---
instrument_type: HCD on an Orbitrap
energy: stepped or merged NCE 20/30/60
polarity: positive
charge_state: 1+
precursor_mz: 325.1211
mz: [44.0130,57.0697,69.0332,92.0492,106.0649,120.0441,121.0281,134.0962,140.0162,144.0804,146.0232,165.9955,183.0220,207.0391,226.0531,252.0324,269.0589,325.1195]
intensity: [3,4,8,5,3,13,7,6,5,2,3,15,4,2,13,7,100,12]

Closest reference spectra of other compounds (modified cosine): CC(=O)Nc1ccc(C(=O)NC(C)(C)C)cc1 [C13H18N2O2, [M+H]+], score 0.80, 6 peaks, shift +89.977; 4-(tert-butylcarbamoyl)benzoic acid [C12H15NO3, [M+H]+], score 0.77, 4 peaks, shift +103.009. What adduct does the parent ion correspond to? [M+H]+. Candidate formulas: C13H22F2N2OS2 (-1.0 ppm), C15H20N2O4S (-1.7 ppm), C13H14F2N6O2 (-2.5 ppm); 28 CHNOPSFCl formulas within 5 ppm. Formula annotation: C15H20N2O4S. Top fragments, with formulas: 269.0589 C11H13N2O4S+; 226.0531 C10H12NO3S+; 165.9955 C7H4NO2S+; 120.0441 C7H6NO+; 69.0332 C4H5O+. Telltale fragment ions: 57.0697 = butyl cation. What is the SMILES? CC1CS(=O)(=O)N(c2ccc(C(=O)NC(C)(C)C)cc2)C1=O.
